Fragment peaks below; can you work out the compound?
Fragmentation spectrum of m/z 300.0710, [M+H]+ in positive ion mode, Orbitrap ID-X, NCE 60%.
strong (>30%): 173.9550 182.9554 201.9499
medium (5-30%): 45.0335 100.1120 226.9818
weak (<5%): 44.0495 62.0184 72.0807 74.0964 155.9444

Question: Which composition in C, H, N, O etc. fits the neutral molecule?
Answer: C12H18BrN3O
Question: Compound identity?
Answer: 5-bromo-N-(2-(diethylamino)ethyl)picolinamide
Question: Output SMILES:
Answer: CCN(CC)CCNC(=O)c1ccc(Br)cn1
